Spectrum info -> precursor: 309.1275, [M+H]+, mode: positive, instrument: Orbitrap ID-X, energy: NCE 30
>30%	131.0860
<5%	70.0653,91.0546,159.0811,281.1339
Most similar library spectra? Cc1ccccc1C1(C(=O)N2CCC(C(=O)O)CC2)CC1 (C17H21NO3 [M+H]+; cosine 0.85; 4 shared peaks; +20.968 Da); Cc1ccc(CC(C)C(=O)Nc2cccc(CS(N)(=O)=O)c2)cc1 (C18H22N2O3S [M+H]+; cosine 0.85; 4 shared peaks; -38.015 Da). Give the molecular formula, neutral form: C15H20N2O3S. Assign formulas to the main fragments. 159.0811 C11H11O+; 131.0860 C10H11+. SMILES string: Cc1cccc(C2(C(=O)N3CCC(S(N)(=O)=O)C3)CC2)c1. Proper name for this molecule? 1-[1-(3-methylphenyl)cyclopropanecarbonyl]pyrrolidine-3-sulfonamide.
